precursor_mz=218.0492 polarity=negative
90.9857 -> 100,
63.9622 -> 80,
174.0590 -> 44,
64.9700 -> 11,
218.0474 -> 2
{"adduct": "[M-H]-", "formula": "C8H13NO4S", "fragments": "174.0590 C7H12NO2S-, 90.9857 C2H3O2S-, 64.9700 HO2S-, 63.9622 O2S-", "smiles": "C1CCC2(C)CC(C(=O)O)S(=O)(=O)N12", "instrument": "Orbitrap ID-X, MSn scans merged into one pseudo-MS2", "collision_energy": "merged NCE 15/20/40/60"}
